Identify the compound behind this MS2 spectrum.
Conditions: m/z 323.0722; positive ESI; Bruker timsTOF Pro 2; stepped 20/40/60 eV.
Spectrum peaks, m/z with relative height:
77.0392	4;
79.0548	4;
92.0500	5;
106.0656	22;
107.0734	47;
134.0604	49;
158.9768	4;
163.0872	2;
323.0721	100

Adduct [M+H]+ -> M = 323.0722 - 1.0073 = 322.0649 Da
92 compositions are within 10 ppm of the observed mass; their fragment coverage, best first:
C12H17ClFN2O3P 0.0 ppm, 100%
C13H17Cl2FN2O2 -0.6 ppm, 100%
C10H13F2N4O4P +2.1 ppm, 100%
C16H16Cl2N2O +3.0 ppm, 100%
C15H16ClN2O2P +3.5 ppm, 100%
Parsimony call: C16H16Cl2N2O (+3.0 ppm, RDBE 9) beats C13H17Cl2FN2O2, which covers the fragments equally but needs more heteroatom kinds.
Candidate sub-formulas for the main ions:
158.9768 C7H5Cl2+, loss of C9H12N2O
134.0604 C8H8NO+, loss of C8H9Cl2N
107.0734 C7H9N+, loss of C9H8Cl2NO
106.0656 C7H8N+, loss of C9H9Cl2NO
92.0500 C6H6N+, loss of C10H11Cl2NO
77.0392 C6H5+, loss of C10H12Cl2N2O; phenyl
Hence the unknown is c1c(CN(C)C(=O)Cc2ccc(C)nc2)ccc(Cl)c1Cl, corresponding to C16H16Cl2N2O.
Other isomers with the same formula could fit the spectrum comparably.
